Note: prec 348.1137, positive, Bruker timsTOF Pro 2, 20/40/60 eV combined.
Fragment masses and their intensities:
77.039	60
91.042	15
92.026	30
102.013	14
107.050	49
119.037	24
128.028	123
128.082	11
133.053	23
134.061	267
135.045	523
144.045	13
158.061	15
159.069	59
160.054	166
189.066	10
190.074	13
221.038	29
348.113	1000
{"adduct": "[M+H]+", "neutral_mass": "347.1052", "formula": "C15H17N5O3S", "rdbe": "10", "smiles": "COCCn1cnnc1SCc1noc(-c2ccc(OC)cc2)n1"}
